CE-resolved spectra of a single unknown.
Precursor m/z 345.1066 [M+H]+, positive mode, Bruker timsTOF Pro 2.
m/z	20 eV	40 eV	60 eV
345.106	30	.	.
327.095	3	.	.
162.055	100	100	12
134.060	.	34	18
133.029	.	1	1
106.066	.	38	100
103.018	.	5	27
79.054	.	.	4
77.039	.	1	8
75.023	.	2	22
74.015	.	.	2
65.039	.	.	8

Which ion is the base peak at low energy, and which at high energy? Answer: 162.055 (C9H8NO2+) and 106.066 (C7H8N+), respectively.
Question: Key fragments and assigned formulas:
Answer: 162.055 C9H8NO2+, 134.060 C8H8NO+, 106.066 C7H8N+, 103.018 C7H3O+, 75.023 C6H3+
Question: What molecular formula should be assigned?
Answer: C15H15F3N2O4
Question: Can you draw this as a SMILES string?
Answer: c1cc(C(=O)NC)cc(C(=O)N2CC(C(=O)O)C(C(F)(F)F)C2)c1
Question: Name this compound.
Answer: (3S,4S)-1-[3-(methylcarbamoyl)benzoyl]-4-(trifluoromethyl)pyrrolidine-3-carboxylic acid
